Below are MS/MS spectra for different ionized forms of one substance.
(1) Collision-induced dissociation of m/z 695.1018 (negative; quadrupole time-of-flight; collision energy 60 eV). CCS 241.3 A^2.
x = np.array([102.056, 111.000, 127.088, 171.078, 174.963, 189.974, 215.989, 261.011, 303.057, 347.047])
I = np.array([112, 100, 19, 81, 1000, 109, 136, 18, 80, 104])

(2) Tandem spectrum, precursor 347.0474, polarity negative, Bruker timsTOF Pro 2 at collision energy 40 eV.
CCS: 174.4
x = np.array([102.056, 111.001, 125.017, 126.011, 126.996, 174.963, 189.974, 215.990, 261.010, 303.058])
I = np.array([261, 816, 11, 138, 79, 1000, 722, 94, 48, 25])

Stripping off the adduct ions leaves 348.0545 from 695.1018 as [2M-H]-, 348.0547 from 347.0474 as [M-H]-.
Provide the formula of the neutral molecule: C13H17ClN2O5S. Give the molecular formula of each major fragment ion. from the [M-H]- precursor, 215.990 C8H7ClNO2S-, 189.974 C6H5ClNO2S-, 174.963 C6H4ClO2S-, 111.001 C6H4Cl-, 102.056 C4H8NO2-. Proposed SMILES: CCC(NC(=O)C(C)NS(=O)(=O)c1ccc(Cl)cc1)C(=O)O. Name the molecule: 2-[2-(4-chlorobenzenesulfonamido)propanamido]butanoic acid.
